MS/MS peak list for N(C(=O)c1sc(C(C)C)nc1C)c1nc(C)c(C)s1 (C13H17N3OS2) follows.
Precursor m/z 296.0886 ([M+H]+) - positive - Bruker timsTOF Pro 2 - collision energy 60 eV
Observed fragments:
70.995, 6 | 73.011, 4 | 84.045, 2 | 85.011, 9 | 87.026, 14 | 99.014, 4 (C4H5NS+) | 100.022, 9 (C4H6NS+) | 126.038, 100 (C6H8NS+) | 127.045, 58 (C6H9NS+) | 128.017, 9 (C5H6NOS+) | 128.033, 5 | 129.042, 4 | 140.053, 4 (C7H10NS+) | 142.069, 10 (C7H12NS+) | 155.028, 37 (C6H7N2OS+)
CCS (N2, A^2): 170.8
